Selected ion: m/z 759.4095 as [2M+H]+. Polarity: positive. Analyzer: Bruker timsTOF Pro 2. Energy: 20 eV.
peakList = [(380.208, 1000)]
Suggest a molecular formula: C21H25N5O2
Structure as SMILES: Cn1ncc2c(=O)[nH]c(CCC(=O)NC3CCC(C)(C)c4ccccc43)nc21
